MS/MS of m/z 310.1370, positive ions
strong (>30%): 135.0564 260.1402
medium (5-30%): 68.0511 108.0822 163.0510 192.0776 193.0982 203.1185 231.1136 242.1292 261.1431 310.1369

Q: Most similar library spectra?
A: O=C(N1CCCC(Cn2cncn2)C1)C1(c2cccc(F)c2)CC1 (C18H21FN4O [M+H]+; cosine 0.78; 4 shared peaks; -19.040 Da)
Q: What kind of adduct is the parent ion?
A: [M+H]+
Q: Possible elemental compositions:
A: C10H20F5N3S (-0.3 ppm), C15H17F2N3O2 (+2.7 ppm), C12H24ClN3O2S (+6.3 ppm); 30 CHNOPSFCl formulas within 10 ppm
Q: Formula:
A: C15H17F2N3O2
Q: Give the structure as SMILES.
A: O=C(c1cc(=O)[nH]c(C2CC2)n1)N1CCC2C(CC1)C2(F)F
Q: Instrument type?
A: Bruker timsTOF Pro 2
Q: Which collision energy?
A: 40 eV
Q: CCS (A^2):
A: 173.7
